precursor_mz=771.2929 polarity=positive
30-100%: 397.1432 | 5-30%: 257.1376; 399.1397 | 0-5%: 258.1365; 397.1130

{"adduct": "[2M+Na]+", "neutral_mass": "374.1525", "formula": "C17H22N6O2S", "precursor_ion": "C34H44N12NaO4S2+", "fragments": "257.1376 C12H18N4NaO+", "smiles": "c1cnc(N2CCCC2)nc1C1CN(C(=O)NCc2cscn2)CCO1", "instrument": "Bruker timsTOF Pro 2", "collision_energy": "40 eV", "ccs": "263.9"}
